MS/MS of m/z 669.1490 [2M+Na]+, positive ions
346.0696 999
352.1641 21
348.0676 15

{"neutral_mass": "323.0803", "formula": "C13H16F3NO3S", "instrument": "Bruker timsTOF Pro 2", "collision_energy": "20 eV", "ccs": "289.5"}
